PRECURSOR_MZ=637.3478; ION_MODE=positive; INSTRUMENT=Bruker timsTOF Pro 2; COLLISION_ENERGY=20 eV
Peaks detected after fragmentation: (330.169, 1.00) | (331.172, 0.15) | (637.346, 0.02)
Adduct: [2M+Na]+
Formula: C17H25NO4
